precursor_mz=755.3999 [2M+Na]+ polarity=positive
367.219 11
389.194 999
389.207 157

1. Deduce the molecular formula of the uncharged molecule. C21H26N4O2
2. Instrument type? Bruker timsTOF Pro 2
3. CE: 40 eV
4. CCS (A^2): 275.7
